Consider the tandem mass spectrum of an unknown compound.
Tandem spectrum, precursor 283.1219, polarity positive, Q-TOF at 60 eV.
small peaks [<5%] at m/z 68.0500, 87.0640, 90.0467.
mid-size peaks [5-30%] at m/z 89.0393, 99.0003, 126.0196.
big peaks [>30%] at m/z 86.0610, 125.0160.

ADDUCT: [M+H]+
FORMULA: C14H19ClN2O2
NAME: N-[(2-chlorophenyl)methyl]-N-ethylmorpholine-3-carboxamide
SMILES: C1(C(=O)N(CC)Cc2ccccc2Cl)COCCN1
